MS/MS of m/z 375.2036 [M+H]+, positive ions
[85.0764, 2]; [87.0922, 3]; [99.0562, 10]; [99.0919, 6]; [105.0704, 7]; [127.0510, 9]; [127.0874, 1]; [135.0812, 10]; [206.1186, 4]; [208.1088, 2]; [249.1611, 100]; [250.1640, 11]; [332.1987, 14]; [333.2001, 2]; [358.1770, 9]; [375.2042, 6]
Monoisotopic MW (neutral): 374.1954. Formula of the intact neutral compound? C19H26N4O4. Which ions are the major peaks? 332.1987 C18H26N3O3+, 249.1611 C14H21N2O2+, 135.0812 C9H11O+, 127.0510 C5H7N2O2+, 99.0562 C4H7N2O+. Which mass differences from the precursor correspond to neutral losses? CHNO (isocyanic acid) to 332.1987. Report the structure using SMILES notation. Cc1cc(C)cc(OCC(=O)N2CCN(C(=O)C3(NC(N)=O)CC3)CC2)c1. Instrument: Bruker timsTOF Pro 2. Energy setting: 20/40/60 eV combined. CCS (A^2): 179.5.
